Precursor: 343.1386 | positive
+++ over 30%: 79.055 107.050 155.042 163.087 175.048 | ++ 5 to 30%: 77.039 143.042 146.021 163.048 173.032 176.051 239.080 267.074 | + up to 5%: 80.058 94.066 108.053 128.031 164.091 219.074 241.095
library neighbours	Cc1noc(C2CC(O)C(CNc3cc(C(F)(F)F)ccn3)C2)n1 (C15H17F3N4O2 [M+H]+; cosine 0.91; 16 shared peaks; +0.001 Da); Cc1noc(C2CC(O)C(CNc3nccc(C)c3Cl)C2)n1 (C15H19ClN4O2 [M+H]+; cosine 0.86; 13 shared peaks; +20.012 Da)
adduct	[M+H]+
formula	C15H17F3N4O2
fragments	175.048 C7H6F3N2+; 155.042 C7H5F2N2+; 79.055 C6H7+
rdbe	8
smiles	Cc1noc(C2CC(O)C(CNc3cccc(C(F)(F)F)n3)C2)n1
instrument	Bruker timsTOF Pro 2
collision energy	40 eV
ccs	178.6
